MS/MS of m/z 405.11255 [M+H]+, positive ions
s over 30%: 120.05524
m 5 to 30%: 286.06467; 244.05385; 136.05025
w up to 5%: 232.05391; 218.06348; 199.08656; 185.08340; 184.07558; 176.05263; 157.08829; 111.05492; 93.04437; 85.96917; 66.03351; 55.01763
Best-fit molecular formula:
C20H16N6O2S
What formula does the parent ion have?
C20H17N6O2S+
Which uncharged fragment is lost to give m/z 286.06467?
C6H5N3
Predicted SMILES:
c12cc(-c3nc(NC(=O)c4nccn5ccnc45)sc3C)ccc1NC(=O)CC2
Instrument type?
Orbitrap ID-X
CE:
NCE 60
